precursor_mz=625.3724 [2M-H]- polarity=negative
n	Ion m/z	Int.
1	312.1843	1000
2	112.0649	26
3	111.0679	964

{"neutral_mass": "313.1903", "formula": "C17H23N5O", "name": "1-[cyclopentyl(phenyl)methyl]-3-[1-(1H-1,2,4-triazol-3-yl)ethyl]urea", "smiles": "CC(NC(=O)NC(c1ccccc1)C1CCCC1)c1nc[nH]n1", "instrument": "Bruker timsTOF Pro 2", "collision_energy": "stepped 20/40/60 eV", "ccs": "250.4"}
